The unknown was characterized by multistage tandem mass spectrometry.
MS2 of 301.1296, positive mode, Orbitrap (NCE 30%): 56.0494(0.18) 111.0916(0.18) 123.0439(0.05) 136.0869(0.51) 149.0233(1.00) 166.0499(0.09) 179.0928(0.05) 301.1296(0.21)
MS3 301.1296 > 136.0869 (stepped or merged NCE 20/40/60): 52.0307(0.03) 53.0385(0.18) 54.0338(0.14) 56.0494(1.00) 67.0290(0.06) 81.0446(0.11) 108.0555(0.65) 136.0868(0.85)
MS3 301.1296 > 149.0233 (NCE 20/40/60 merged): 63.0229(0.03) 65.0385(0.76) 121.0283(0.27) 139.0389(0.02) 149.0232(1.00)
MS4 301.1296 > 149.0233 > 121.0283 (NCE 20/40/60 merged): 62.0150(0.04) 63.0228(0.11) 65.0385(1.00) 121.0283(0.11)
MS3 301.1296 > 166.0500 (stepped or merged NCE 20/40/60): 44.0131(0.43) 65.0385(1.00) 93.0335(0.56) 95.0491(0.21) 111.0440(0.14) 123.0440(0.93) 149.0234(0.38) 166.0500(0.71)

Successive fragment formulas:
C15H17N4O3+ -(C8H7NO3)-> C7H10N3+
C15H17N4O3+ -(C7H12N4)-> C8H5O3+ -(CO)-> C7H5O2+
C15H17N4O3+ -(C7H9N3)-> C8H8NO3+
Which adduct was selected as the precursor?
[M+H]+
Neutral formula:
C15H16N4O3
Structure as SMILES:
CCn1cc(C=NNC(=O)c2ccc3c(c2)OCO3)c(C)n1
